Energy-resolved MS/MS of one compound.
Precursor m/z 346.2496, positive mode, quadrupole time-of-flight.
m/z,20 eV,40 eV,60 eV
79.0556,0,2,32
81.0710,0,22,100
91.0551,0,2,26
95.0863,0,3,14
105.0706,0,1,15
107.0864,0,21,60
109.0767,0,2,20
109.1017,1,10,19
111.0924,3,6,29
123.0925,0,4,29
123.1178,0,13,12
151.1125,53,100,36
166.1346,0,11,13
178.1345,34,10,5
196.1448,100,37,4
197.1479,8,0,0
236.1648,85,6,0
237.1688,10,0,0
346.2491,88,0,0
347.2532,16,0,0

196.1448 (C10H18N3O+) is most intense at low collision energy but is overtaken by 81.0710 (C6H9+) at high collision energy.
Adduct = [M+H]+
Formula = C20H31N3O2
Smiles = Cc1nn(C)c(C)c1C1OCCC1NC(=O)C=C1CCC(C)(C)CC1
